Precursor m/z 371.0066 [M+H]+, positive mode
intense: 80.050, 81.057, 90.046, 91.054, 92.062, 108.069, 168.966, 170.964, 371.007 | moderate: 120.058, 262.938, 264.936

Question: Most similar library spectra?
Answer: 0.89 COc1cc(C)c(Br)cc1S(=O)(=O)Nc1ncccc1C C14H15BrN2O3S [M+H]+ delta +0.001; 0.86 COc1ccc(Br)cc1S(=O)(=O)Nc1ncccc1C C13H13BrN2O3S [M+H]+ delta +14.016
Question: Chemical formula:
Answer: C14H15BrN2O3S
Question: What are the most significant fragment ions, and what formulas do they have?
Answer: 262.938 C8H8BrO3S+, 168.966 C7H6Br+, 120.058 C8H8O+, 108.069 C6H8N2+, 92.062 C7H8+, 91.054 C7H7+, 90.046 C7H6+, 80.050 C5H6N+
Question: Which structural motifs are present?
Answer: methoxy, sulfonamide, benzene ring, pyridine, aryl bromide
Question: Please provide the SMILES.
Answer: COc1cc(C)c(Br)cc1S(=O)(=O)Nc1cccc(C)n1
Question: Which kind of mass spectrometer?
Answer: Bruker timsTOF Pro 2
Question: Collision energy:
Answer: 20/40/60 eV combined
Question: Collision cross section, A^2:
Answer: 172.8
